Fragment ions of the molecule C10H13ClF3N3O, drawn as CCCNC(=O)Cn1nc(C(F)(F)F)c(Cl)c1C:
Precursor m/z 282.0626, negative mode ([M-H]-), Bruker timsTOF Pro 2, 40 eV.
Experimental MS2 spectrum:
68.997/13% [CF3-]
181.987/6% [C5H2ClF3N2-]
182.994/100% [C5H3ClF3N2-]
197.009/4% [C6H5ClF3N2-]
CCS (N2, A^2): 157.5
